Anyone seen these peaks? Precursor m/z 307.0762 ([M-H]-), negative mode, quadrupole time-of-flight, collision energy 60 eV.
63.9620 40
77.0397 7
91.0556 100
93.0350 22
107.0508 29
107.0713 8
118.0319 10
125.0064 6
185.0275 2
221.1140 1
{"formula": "C14H16N2O4S", "precursor_ion": "C14H15N2O4S-", "groups": "methoxy, sulfonamide, benzene ring", "smiles": "COCc1ccccc1S(=O)(=O)Nc1nocc1C1CC1"}
